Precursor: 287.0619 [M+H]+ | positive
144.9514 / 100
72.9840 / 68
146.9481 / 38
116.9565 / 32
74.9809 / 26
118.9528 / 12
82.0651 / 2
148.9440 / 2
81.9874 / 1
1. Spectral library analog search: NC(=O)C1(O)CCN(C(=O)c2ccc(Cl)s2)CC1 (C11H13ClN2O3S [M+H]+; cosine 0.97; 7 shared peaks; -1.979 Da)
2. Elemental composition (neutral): C12H15ClN2O2S
3. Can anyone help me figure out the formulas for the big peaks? 144.9514 C5H2ClOS+; 116.9565 C4H2ClS+
4. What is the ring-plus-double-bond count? 6
5. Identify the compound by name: 2-[1-(5-chlorothiophene-2-carbonyl)piperidin-4-yl]acetamide
6. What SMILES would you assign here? NC(=O)CC1CCN(C(=O)c2ccc(Cl)s2)CC1
7. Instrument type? Bruker timsTOF Pro 2
8. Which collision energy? 60 eV
9. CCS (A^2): 160.8
